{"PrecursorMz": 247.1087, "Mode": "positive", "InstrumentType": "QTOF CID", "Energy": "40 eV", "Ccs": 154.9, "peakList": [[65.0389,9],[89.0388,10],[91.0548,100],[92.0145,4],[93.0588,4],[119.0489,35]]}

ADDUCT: [M+H]+
FORMULA: C13H14N2O3
SMILES: Cc1cccc(C(=O)NC2CCC(=O)NC2=O)c1
